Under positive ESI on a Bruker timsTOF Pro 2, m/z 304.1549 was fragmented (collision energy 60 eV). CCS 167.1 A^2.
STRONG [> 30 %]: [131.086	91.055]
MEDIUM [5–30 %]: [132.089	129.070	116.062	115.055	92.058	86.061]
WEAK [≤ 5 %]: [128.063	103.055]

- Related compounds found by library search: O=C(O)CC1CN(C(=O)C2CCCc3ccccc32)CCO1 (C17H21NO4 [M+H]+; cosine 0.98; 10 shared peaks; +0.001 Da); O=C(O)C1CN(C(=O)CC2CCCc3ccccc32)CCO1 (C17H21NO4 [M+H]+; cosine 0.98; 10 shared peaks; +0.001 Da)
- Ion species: [M+H]+
- Identify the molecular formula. C17H21NO4
- Degrees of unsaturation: 8
- Which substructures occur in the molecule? carboxylic acid, amide, benzene ring, morpholine
- Proposed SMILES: O=C(O)CC1COCCN1C(=O)C1CCCc2ccccc21
- Identify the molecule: 2-[4-(1,2,3,4-tetrahydronaphthalene-1-carbonyl)morpholin-3-yl]acetic acid
